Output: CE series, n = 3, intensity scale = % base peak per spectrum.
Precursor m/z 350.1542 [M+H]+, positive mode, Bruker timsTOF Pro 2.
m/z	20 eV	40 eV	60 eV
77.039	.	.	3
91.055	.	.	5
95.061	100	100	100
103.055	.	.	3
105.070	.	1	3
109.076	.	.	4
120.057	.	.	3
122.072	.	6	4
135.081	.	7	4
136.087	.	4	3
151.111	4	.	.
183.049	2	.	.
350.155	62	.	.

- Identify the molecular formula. C17H23N3O3S
- Molecular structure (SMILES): O(C)c1cc(C)c(S(=O)(=O)N(Cc2nccn2C)C2CC2)cc1C
